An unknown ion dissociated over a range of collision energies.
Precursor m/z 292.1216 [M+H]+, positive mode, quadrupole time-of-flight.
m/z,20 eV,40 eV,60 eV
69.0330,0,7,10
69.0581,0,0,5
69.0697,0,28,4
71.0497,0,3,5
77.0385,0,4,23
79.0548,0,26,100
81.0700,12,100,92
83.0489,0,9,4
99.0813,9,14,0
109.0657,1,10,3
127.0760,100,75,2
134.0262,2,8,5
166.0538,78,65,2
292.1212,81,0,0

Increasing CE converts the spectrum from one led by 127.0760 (C7H11O2+) to one led by 79.0548 (C6H7+).
Question: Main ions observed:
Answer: 166.0538 C5H12NO3S+, 127.0760 C7H11O2+, 99.0813 C6H11O+, 81.0700 C6H9+, 79.0548 C6H7+, 77.0385 C6H5+, 69.0697 C5H9+, 69.0330 C4H5O+
Question: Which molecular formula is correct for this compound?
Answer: C12H21NO5S
Question: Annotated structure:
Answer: COC1CS(=O)(=O)CC1NC(=O)C1CCOC(C)C1
